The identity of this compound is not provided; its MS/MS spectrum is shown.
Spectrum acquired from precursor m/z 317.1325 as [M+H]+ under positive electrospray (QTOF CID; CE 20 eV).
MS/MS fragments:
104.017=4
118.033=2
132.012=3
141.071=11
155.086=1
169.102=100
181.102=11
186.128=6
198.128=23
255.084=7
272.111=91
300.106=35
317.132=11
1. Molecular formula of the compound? C17H20N2O2S
2. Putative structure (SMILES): CC(Cc1ccc2ccccc2c1)NC(=O)CSCC(N)=O
3. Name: 2-[(carbamoylmethyl)sulfanyl]-N-[1-(naphthalen-2-yl)propan-2-yl]acetamide
